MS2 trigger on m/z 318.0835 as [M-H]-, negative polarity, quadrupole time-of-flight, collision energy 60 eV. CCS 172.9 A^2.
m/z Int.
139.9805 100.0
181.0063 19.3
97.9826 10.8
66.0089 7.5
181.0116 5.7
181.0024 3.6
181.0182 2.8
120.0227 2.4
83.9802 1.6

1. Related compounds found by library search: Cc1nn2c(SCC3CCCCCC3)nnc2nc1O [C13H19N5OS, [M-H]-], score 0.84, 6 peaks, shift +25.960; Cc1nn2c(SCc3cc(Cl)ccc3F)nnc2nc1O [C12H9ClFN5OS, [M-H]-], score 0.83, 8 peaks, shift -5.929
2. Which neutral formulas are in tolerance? C9H17F3N3O4P (-0.3 ppm), C14H14FN5OS (+1.5 ppm), C8H16F3N5O3S (-5.7 ppm), C11H18FN5OS2 (-9.1 ppm); 57 CHNOPSFCl formulas within 10 ppm
3. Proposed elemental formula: C14H14FN5OS
4. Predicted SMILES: c1(C(CC)Sc2nnc3nc(O)c(C)nn23)ccc(F)cc1
